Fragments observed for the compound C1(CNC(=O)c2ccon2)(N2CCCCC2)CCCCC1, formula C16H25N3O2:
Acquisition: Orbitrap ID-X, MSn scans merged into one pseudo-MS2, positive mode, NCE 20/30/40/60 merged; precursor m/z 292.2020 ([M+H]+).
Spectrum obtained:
(67.0540,17); (86.0960,100); (95.0853,39); (96.0078,20); (113.0343,15); (125.0343,16); (207.1127,31); (292.2019,75).
